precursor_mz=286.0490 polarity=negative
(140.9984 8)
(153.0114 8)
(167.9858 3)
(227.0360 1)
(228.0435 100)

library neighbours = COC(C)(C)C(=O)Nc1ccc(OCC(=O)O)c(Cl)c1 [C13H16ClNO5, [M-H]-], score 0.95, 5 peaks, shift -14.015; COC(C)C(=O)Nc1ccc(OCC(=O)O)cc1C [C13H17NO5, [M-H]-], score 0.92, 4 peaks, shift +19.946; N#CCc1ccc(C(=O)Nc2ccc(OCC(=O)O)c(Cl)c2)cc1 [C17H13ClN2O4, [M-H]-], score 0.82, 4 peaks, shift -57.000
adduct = [M-H]-
candidate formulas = C11H14FN3OS2 (+0.2 ppm), C12H14ClNO5 (+0.8 ppm), C9H16F2NO3PS (+2.2 ppm), C13H10ClN5O (-3.9 ppm); 43 CHNOPSFCl formulas within 10 ppm
formula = C12H14ClNO5
precursor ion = C12H13ClNO5-
fragments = 228.0435 C10H11ClNO3-, 167.9858 C7H3ClNO2-, 153.0114 C8H6ClO-
smiles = COC(C)C(=O)Nc1ccc(OCC(=O)O)c(Cl)c1
name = 2-[2-chloro-4-(2-methoxypropanamido)phenoxy]acetic acid
instrument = Bruker timsTOF Pro 2
collision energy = stepped 20/40/60 eV
ccs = 175.4
